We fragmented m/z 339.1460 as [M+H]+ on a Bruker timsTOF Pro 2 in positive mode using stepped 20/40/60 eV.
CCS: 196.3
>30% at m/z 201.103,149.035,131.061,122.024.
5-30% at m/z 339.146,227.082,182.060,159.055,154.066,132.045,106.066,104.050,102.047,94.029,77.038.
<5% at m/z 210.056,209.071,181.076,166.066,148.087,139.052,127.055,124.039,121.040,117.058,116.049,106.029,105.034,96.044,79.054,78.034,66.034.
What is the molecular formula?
C18H18N4O3
SMILES:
CCCc1nc(C(NC(=O)c2ccc(O)nc2)c2ccccc2)no1
